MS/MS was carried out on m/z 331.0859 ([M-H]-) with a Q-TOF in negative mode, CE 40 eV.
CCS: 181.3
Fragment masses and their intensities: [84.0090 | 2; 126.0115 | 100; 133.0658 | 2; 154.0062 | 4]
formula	C17H17ClN2O3
fragments	154.0062 C7H5ClNO-; 126.0115 C6H5ClN-
smiles	O=C(Nc1cccc(Cl)c1)C(=O)NC(CO)Cc1ccccc1
